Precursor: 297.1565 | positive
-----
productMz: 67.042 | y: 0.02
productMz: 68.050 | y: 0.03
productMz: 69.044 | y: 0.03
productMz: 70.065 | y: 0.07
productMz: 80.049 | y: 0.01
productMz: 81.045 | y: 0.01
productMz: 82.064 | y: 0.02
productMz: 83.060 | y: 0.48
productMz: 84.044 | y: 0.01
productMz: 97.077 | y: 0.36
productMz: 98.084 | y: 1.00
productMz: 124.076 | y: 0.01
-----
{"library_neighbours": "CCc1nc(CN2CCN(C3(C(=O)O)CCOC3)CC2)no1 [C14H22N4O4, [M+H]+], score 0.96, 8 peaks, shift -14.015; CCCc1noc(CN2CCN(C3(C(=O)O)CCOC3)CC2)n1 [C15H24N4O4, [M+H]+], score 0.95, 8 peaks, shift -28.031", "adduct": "[M+H]+", "formula": "C13H20N4O4", "fragments": "98.084 C5H10N2+; 97.077 C5H9N2+; 83.060 C4H7N2+; 70.065 C4H8N+", "smiles": "Cc1nc(CN2CCN(C3(C(=O)O)CCOC3)CC2)no1", "instrument": "Bruker timsTOF Pro 2", "collision_energy": "60 eV", "ccs": "167.6"}
